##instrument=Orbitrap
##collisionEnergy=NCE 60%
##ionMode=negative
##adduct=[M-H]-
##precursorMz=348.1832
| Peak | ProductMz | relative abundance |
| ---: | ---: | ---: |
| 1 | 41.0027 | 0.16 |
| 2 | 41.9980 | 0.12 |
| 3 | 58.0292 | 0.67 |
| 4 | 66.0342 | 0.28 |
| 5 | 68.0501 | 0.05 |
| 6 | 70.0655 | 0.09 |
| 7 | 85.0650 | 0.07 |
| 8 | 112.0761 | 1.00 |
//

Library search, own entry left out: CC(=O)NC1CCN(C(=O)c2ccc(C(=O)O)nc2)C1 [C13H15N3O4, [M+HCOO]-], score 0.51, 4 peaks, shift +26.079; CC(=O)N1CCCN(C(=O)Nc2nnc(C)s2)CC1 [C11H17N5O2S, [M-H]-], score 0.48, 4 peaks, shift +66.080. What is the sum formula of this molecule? C20H23N5O. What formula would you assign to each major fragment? 68.0501 C4H6N-, 66.0342 C4H4N-, 58.0292 C2H4NO-, 41.9980 CNO-, 41.0027 C2HO-. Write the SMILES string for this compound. Cc1ccc(-c2nc3cnccn3c2NCCC(=O)NCC2CC2)cc1. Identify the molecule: N-(CYCLOPROPYLMETHYL)-3-{[2-(4-METHYLPHENYL)IMIDAZO[1,2-A]PYRAZIN-3-YL]AMINO}PROPANAMIDE.
